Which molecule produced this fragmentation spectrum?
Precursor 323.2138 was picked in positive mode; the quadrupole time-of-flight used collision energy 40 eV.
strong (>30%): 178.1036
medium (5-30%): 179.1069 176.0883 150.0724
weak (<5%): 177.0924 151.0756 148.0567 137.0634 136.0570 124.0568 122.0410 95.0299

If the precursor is [M+H]+, then M = 323.2138 - 1.0073 = 322.2065 Da.
10 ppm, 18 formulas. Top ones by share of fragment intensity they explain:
C18H27FN2O2 +2.7 ppm, 92%
C13H30N4O3S +8.3 ppm, 84%
C16H35O2PS -9.4 ppm, 84%
Flag: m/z 95.0299 has no C13H30N4O3S-derived formula; C18H27FN2O2 gives C6H4F+.
Selected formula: C18H27FN2O2 (error +2.7 ppm, RDBE 6).
Interpreting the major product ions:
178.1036 C11H13FN+, loss of C7H15NO2
176.0883 C11H11FN+, loss of C7H17NO2
150.0724 C9H9FN+, loss of C9H19NO2
122.0410 C7H5FN+, loss of C11H23NO2
Structure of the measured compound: 1-(3-{[1-(3-fluorophenyl)piperidin-3-yl]amino}-2-hydroxypropyl)cyclobutan-1-ol, C18H27FN2O2, OC(CNC1CCCN(c2cccc(F)c2)C1)CC1(O)CCC1.
Similar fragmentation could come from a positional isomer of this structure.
